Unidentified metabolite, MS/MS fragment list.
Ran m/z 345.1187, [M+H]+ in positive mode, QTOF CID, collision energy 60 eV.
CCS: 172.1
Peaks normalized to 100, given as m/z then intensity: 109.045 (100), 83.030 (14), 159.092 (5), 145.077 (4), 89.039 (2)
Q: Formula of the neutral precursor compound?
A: C17H17FN4OS
Q: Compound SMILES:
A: Cc1cccc(C)c1-n1nnnc1CS(=O)Cc1ccc(F)cc1
